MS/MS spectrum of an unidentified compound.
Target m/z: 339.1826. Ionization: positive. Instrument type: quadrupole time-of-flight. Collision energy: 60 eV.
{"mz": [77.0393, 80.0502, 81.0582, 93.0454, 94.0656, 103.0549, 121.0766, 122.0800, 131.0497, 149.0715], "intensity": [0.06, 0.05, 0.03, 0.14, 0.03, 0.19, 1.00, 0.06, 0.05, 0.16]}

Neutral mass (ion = [M+H]+): 339.1826 - 1.0073 = 338.1753 Da.
formula_candidates=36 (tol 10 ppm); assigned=C19H22N4O2; error=+3.1 ppm; rdbe=11
Formulas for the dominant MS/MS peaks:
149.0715 C8H9N2O+, loss of C11H14N2O
131.0497 C9H7O+, loss of C10H16N4O
121.0766 C7H9N2+, loss of C12H14N2O2
103.0549 C8H7+, loss of C11H16N4O2
93.0454 C5H5N2+, loss of C14H18N2O2
80.0502 C5H6N+, loss of C14H17N3O2
77.0393 C6H5+, loss of C13H18N4O2; phenyl
The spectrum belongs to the C19H22N4O2 compound Cc1nccc(CCC(=O)N2CCNC(=O)CC2c2ccccc2)n1.
Can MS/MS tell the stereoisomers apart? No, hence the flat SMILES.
